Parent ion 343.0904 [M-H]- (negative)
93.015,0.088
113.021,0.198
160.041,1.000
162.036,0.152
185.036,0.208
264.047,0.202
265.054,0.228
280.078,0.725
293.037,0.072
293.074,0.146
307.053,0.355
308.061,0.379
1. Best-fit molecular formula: C18H14F2N2O3
2. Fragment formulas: 308.061 C17H9FN2O3-, 280.078 C17H11FNO2-, 160.041 C9H6NO2-
3. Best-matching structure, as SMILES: CC(NC(=O)c1ccc2c(c1)C(=O)N(C)C2=O)c1ccc(F)cc1F
4. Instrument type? Bruker timsTOF Pro 2
5. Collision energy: 40 eV
6. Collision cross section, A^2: 181.8
